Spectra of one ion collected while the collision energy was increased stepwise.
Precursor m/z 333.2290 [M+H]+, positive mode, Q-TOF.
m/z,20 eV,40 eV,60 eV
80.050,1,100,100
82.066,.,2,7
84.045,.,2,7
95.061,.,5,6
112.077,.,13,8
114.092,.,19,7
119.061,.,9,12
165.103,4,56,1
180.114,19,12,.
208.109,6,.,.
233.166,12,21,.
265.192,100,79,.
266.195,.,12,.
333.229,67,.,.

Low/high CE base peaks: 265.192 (C15H25N2O2+) / 80.050 (C5H6N+).
fragments	265.192 C15H25N2O2+; 233.166 C14H21N2O+; 180.114 C9H14N3O+; 165.103 C9H13N2O+; 119.061 C7H7N2+; 114.092 C6H12NO+; 112.077 C6H10NO+; 80.050 C5H6N+
formula	C18H28N4O2
smiles	n1cc[nH]c1C1CC(OC)CN1CC(=O)N(C1CCCC1)C1CC1
